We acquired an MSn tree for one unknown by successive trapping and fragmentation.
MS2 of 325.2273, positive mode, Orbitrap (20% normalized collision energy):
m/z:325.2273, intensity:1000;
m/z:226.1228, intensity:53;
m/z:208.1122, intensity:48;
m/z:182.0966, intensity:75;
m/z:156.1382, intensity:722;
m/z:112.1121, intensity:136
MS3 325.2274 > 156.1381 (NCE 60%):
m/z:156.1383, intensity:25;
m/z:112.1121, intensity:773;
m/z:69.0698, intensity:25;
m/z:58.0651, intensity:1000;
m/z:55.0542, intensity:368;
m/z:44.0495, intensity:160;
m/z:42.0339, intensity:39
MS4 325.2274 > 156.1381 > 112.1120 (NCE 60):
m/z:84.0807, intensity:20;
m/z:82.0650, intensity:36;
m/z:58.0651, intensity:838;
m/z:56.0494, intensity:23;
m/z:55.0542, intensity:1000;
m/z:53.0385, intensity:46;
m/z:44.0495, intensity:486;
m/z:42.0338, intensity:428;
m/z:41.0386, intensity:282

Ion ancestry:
C21H29N2O+ -(C12H11N)-> C9H18NO+ -(C2H4O)-> C7H14N+
- Fragmented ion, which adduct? [M+H]+
- Deduce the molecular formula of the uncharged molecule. C21H28N2O
- Structure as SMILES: c1ccccc1N(CC(O)CN1CCCCCC1)c1ccccc1
